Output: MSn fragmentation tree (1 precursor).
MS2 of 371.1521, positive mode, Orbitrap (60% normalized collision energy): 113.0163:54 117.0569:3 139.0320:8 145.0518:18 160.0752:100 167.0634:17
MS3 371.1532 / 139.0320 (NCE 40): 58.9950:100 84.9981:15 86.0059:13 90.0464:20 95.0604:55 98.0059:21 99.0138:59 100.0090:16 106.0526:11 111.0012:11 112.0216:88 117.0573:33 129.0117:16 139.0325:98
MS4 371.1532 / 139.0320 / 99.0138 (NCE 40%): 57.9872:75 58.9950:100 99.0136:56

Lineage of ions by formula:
C19H23N4O2S+, minus C13H16N2O2 gives C6H7N2S+, minus C2H2N gives C4H5NS+
{"adduct": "[M+H]+", "formula": "C19H22N4O2S", "smiles": "COc1ccc2[nH]cc(CC(=O)NC3CCN(c4nccs4)CC3)c2c1"}
